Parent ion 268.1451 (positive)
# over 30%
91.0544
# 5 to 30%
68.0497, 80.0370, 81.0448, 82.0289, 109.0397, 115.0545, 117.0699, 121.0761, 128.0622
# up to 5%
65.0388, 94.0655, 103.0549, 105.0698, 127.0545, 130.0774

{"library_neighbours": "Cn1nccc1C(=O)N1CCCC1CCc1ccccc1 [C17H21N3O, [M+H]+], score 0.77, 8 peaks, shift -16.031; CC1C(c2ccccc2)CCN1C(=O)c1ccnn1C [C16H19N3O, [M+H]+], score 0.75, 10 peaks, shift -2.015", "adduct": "[M+H]+", "neutral_mass": "267.1372", "formula": "C16H17N3O", "fragments": "128.0622 C10H8+; 115.0545 C9H7+; 109.0397 C5H5N2O+; 91.0544 C7H7+; 82.0289 C4H4NO+", "groups": "amide; benzene ring; pyrrolidine", "smiles": "O=C(c1ccnnc1)N1CCC(Cc2ccccc2)C1", "instrument": "Bruker timsTOF Pro 2", "collision_energy": "60 eV", "ccs": "163.1"}
